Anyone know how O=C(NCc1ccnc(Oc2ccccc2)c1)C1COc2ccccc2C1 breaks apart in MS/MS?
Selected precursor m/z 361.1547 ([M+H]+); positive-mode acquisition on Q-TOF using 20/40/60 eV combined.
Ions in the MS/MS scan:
77.039 3
79.054 2
105.070 16
107.061 3
129.070 2
133.066 12
156.081 19
172.076 8
184.077 12
199.087 3
200.094 3
201.103 21
255.113 22
361.156 100
Collision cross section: 184.6
